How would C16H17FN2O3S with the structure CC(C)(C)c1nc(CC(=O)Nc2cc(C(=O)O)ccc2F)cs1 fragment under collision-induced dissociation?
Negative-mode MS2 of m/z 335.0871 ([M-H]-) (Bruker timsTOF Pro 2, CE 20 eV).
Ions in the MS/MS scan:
# >30%
335.087 [C16H16FN2O3S-] 271.091 [C15H15N2OS-]
# 5-30%
291.099 [C15H16FN2OS-] 154.070 [C8H12NS-] 315.081 [C16H15N2O3S-] 188.018 154.031 [C7H5FNO2-] 98.007 [C4H4NS-]
# <5%
235.035 [C11H8FN2OS-]
Collision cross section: 175.9
